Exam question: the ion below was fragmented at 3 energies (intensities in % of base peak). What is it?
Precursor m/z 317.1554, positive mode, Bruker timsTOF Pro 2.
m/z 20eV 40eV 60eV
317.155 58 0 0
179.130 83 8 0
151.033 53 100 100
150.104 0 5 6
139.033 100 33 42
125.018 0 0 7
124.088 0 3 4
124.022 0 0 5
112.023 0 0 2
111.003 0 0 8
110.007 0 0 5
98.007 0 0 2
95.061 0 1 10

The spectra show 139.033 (C6H7N2S+) as the strongest signal at low energy, with 151.033 (C7H7N2S+) taking its place at high energy.
1. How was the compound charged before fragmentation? [M+H]+
2. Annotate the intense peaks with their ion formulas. 179.130 C9H15N4+, 151.033 C7H7N2S+, 139.033 C6H7N2S+, 95.061 C5H7N2+
3. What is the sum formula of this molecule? C15H20N6S
4. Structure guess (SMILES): CCc1nc2n(n1)CC(NCc1c(C)nc3sccn13)CC2
5. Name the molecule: 2-ethyl-N-({6-methylimidazo[2,1-b][1,3]thiazol-5-yl}methyl)-5H,6H,7H,8H-[1,2,4]triazolo[1,5-a]pyridin-6-amine
